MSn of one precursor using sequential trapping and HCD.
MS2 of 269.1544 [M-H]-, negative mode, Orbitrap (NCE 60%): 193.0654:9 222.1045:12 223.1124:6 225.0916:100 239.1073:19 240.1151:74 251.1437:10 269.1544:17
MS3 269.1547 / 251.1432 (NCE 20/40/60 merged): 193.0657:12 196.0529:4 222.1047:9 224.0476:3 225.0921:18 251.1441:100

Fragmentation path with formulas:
C18H21O2-, minus H2O gives C18H19O-
FORMULA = C18H22O2
CLASS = Benzenoids / Benzene and substituted derivatives
NAME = Tetrahydromagnolol
SMILES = CCCc1ccc(O)c(-c2cc(CCC)ccc2O)c1
